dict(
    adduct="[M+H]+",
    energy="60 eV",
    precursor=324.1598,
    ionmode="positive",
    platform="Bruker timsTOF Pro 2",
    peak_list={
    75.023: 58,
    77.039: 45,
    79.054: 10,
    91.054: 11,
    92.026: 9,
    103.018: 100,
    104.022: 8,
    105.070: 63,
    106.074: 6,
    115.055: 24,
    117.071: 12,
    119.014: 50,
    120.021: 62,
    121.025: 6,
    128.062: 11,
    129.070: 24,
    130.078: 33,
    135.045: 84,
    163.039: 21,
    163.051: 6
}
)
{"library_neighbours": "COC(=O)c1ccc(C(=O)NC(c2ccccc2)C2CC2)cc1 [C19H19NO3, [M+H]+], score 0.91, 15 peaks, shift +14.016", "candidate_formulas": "C20H21NO3 (+1.2 ppm), C14H26ClNO5 (+8.0 ppm), C13H26NO6P (+8.5 ppm), C18H20F3NO (+8.7 ppm), C16H17N7O (+9.5 ppm); 33 CHNOPSFCl formulas within 10 ppm", "formula": "C20H21NO3", "fragments": "135.045 C8H7O2+, 120.021 C7H4O2+, 105.070 C8H9+, 103.018 C7H3O+, 75.023 C6H3+", "diagnostic_ions": "77.039 = phenyl", "smiles": "COC(=O)c1ccc(C(=O)NC(c2ccc(C)cc2)C2CC2)cc1"}
